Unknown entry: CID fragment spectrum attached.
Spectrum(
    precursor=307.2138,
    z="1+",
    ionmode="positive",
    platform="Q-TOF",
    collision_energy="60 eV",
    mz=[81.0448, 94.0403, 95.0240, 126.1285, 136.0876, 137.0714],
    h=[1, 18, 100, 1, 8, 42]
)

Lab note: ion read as [M+H]+, so M = 307.2138 - 1.0073 = 306.2065 Da.
11 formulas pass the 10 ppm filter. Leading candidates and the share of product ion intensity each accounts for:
C9H26N10S +0.9 ppm, 26%
C14H31N2O3P -2.3 ppm, 16%
C16H26N4O2 +3.1 ppm, 100%
C11H27ClN8 +5.9 ppm, 84%
Taking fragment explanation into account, C16H26N4O2 ranks highest (+3.1 ppm; RDBE 6).
Taking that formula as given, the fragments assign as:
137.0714 C7H9N2O+, loss of C9H18N2O
136.0876 C7H10N3+, loss of C9H17NO2
95.0240 C4H3N2O+, loss of C12H24N2O
94.0403 C4H4N3+, loss of C12H23NO2
Compound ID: 3-(2-methylpropyl)-4-[1-(propan-2-yl)-1H-pyrazole-3-carbonyl]-1,4-diazepan-2-one; molecular formula C16H26N4O2; SMILES CC(C)CC1C(=O)NCCCN1C(=O)c1ccn(C(C)C)n1
